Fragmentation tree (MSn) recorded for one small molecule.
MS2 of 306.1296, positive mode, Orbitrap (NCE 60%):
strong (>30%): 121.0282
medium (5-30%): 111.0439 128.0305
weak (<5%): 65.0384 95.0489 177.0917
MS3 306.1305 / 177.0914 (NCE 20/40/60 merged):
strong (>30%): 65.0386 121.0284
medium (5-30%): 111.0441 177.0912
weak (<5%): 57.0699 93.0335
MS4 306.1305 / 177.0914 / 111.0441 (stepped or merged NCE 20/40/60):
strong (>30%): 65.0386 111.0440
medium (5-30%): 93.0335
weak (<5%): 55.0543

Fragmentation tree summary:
C17H18F2NO2+, minus C6H5F2N gives C11H13O2+
PRECURSOR_TYPE: [M+H]+
Molecular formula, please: C17H17F2NO2
Compound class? Anilides
Report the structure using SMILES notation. CCCCOc1ccc(C(=O)Nc2ccc(F)cc2F)cc1
